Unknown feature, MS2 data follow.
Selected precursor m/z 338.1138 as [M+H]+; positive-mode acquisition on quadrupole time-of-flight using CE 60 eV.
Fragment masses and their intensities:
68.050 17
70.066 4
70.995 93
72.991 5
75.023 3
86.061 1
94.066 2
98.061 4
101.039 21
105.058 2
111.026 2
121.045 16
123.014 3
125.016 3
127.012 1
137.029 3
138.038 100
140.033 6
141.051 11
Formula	C16H17F2N3OS
Smiles	O=C(NCCc1cc(F)ccc1F)NCc1csc(C2CC2)n1
